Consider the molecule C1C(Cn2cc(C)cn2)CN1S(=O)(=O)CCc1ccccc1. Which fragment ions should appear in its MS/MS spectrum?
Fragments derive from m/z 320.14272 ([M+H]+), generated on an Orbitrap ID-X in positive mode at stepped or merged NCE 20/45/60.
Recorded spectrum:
320.14258 999
198.06950 38
152.11804 287
150.10247 21
122.08365 231
121.07586 759
105.06969 165
95.06018 55
94.06490 22
79.05402 22
68.04929 22
